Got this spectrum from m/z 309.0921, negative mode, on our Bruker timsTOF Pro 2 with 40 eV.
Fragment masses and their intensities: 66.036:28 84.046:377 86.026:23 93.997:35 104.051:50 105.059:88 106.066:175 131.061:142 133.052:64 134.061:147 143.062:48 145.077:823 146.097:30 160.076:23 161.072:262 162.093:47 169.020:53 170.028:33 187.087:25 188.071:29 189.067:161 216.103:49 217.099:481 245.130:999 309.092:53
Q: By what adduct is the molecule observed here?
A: [M-H]-
Q: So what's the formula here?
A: C14H18N2O4S
Q: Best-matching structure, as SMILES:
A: CNS(=O)(=O)c1ccc(C(=O)N2CCOCC23CC3)cc1
Q: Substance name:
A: N-methyl-4-{7-oxa-4-azaspiro[2.5]octane-4-carbonyl}benzene-1-sulfonamide
